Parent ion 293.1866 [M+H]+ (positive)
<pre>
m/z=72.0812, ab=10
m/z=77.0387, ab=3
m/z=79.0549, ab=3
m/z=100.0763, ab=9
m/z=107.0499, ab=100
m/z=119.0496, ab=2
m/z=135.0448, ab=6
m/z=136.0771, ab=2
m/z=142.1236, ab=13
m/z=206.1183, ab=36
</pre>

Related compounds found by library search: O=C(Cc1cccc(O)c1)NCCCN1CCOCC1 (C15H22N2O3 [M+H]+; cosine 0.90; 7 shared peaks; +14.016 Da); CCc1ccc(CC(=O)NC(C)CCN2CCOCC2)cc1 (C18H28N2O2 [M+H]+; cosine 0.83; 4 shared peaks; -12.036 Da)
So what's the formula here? C16H24N2O3
Molecular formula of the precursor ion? C16H25N2O3+
Tentative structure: CC(CNC(=O)Cc1ccccc1O)CN1CCOCC1
MS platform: Bruker timsTOF Pro 2
Which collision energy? 40 eV
CCS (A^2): 165.3
